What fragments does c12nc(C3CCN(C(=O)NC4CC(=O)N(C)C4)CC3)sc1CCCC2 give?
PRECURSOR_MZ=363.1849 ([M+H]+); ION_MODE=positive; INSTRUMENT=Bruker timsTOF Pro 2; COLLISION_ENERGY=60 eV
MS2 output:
98.0604	94	C5H8NO+
140.0531	16	C7H10NS+
141.0652	11	C6H9N2O2+
152.0531	21	C8H10NS+
153.0605	15	C8H11NS+
166.0686	11	C9H12NS+
177.0608	17	C10H11NS+
178.0690	73	C10H12NS+
179.0766	57	C10H13NS+
190.0693	19	C11H12NS+
191.0762	32	C11H13NS+
192.0827	22	C11H14NS+
193.0890	16
204.0847	14	C12H14NS+
206.1005	100	C12H16NS+
249.1061	38	C13H17N2OS+
CCS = 182.2
